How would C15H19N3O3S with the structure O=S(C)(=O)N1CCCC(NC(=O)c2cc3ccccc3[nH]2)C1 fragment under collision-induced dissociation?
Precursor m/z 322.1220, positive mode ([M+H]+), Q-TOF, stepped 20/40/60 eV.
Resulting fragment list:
144.045  100 = C9H6NO+, 118.066  31 = C8H8N+, 89.039  30, 116.050  26 = C8H6N+, 205.065  10, 162.059  9 = C6H12NO2S+, 322.122  7 = C15H20N3O3S+, 84.081  5 = C5H10N+, 91.055  2
